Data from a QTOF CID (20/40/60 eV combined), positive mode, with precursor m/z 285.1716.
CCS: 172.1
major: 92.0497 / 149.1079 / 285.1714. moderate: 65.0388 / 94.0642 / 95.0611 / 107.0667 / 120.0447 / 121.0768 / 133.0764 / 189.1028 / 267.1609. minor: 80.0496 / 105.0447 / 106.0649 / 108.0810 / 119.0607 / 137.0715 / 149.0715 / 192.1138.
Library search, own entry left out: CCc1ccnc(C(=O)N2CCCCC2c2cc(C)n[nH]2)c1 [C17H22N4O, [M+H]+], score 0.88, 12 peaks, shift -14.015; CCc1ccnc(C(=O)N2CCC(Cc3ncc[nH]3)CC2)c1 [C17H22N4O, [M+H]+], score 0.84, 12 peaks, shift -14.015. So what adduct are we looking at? [M+H]+. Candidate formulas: C16H20N4O (+2.2 ppm), C10H22F2N4O3 (-5.9 ppm), C12H26ClFN2O2 (-8.3 ppm); 17 CHNOPSFCl formulas within 10 ppm. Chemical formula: C16H20N4O. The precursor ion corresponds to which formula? C16H21N4O+. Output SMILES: Cc1cccc(C(=O)N2CCCCC2c2ccnn2C)n1.
